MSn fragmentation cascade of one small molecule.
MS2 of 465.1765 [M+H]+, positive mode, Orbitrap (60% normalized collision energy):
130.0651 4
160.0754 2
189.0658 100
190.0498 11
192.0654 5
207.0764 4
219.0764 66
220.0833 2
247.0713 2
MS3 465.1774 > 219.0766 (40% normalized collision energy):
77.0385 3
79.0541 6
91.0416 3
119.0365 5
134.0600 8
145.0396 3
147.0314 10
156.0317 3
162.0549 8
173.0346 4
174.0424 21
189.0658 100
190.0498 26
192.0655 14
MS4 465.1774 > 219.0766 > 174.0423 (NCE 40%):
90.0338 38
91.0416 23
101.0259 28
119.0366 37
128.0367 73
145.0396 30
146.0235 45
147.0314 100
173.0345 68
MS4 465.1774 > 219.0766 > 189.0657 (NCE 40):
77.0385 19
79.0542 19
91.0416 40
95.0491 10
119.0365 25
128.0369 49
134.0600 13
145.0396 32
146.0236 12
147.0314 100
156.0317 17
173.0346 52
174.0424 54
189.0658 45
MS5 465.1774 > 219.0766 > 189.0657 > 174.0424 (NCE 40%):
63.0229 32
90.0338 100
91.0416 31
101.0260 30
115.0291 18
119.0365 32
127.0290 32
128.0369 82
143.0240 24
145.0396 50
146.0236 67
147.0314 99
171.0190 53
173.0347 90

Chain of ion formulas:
C24H25N4O6+ -(C13H14N2O3)-> C11H11N2O3+ -(C2H5O)-> C9H6N2O2+
C24H25N4O6+ -(C13H14N2O3)-> C11H11N2O3+ -(CH2O)-> C10H9N2O2+ -(CH3)-> C9H6N2O2+
Question: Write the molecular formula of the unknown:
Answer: C24H24N4O6
Question: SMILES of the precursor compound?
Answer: COC(=O)C(Cc1c[nH]c2ccccc12)NC(=O)Cn1cnc2cc(OC)c(OC)cc2c1=O
